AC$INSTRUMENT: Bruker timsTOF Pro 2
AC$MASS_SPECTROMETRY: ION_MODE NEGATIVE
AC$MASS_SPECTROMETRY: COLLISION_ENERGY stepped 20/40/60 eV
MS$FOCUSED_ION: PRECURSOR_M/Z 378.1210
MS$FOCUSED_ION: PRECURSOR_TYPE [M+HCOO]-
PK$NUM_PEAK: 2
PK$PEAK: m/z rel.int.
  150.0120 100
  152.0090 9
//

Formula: C17H20ClN3O2
Rdbe: 9
Groups: amide; benzene ring; indole; piperidine; aryl chloride
Smiles: NC(=O)C1CCCCN1C(=O)CCn1ccc2cc(Cl)ccc21
